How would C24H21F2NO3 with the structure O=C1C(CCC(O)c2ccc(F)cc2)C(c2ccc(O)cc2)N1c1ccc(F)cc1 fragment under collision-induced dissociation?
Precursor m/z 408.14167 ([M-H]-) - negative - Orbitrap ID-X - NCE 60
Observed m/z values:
93.03422	248	C6H5O-
95.02991	241	C6H4F-
106.04189	204	C7H6O-
119.04984	999	C8H7O-
132.05765	838	C9H8O-
137.04027	175	C8H6FO-
175.07581	296	C11H11O2-
271.11279	273
